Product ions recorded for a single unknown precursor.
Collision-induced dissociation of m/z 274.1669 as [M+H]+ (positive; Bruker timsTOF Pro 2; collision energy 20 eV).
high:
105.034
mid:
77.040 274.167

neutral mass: 273.1590
precursor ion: C14H20N5O+
fragments: 105.034 C7H5O+, 77.040 C6H5+
diagnostic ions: 105.034 = benzoyl, 77.040 = phenyl
formula: C14H19N5O
rdbe: 8
groups: amide, benzene ring
smiles: CC(C)Cn1nnc(CN(C)C(=O)c2ccccc2)n1
